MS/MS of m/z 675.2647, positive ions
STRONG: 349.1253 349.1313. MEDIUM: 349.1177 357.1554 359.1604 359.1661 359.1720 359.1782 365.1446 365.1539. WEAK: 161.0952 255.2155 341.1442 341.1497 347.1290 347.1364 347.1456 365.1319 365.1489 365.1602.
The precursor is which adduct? [2M+Na]+. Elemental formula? C17H18N4O3. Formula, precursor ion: C34H36N8NaO6+. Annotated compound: N-(1,3-dimethyl-2-oxo-2,3-dihydro-1H-1,3-benzodiazol-5-yl)-2-ethoxypyridine-3-carboxamide. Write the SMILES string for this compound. C(C)Oc1ncccc1C(=O)Nc1ccc2c(c1)n(C)c(=O)n2C. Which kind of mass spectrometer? Bruker timsTOF Pro 2. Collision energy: 40 eV. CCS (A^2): 255.3.
